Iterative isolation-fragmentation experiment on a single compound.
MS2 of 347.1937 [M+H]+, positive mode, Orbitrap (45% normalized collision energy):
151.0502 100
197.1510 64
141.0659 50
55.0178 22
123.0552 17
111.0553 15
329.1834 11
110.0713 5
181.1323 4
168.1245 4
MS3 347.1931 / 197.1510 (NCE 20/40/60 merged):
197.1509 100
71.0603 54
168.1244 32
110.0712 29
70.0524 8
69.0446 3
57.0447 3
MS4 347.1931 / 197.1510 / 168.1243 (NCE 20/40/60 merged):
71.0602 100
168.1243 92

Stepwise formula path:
C15H23N8O2+, minus C7H6N2O2 gives C8H17N6+, minus CH3N gives C7H14N5+
1. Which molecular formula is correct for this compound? C15H22N8O2
2. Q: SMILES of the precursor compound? Cc1cc(=O)n(CC(=O)NCc2nc(N(C)C)nc(N(C)C)n2)cn1
